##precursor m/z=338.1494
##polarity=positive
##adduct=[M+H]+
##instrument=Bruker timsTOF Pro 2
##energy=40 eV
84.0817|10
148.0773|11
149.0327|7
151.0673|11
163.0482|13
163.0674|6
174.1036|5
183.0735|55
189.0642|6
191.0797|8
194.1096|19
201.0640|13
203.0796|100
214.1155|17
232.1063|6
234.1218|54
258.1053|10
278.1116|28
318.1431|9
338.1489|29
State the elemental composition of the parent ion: C14H20F4N3O2+
Top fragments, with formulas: 278.1116 C11H15F3N3O2+; 234.1218 C10H15F3N3+; 203.0796 C9H10F3N2+
Neutral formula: C14H19F4N3O2
Annotated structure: CN(CC1CCc2nc(C(F)(F)F)cn2C1)C(=O)OCCCF
